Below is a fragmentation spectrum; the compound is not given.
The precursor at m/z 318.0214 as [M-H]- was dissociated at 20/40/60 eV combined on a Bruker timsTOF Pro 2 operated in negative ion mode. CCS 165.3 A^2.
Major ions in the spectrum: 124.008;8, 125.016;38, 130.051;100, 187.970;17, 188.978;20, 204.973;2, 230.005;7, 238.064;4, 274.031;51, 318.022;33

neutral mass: 319.0281
precursor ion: C12H13ClNO5S-
formula: C12H14ClNO5S
smiles: O=C(O)C1COCCN1S(=O)(=O)Cc1ccccc1Cl
